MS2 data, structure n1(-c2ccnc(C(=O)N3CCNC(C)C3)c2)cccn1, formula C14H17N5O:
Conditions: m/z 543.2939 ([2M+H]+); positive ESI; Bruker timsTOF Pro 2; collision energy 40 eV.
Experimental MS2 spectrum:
mz,intensity
272.1506,999
215.0935,357
229.1066,192
254.1388,149
